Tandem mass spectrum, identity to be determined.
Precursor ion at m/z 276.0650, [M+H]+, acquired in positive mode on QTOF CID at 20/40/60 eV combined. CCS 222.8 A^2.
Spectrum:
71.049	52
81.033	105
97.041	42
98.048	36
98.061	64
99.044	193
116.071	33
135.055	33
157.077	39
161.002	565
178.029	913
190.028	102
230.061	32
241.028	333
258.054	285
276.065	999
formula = C9H13N3O5S
groups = carboxylic acid; aniline nitrogen; sulfonamide
smiles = Cc1onc(N)c1S(=O)(=O)NC1CC(C(=O)O)C1
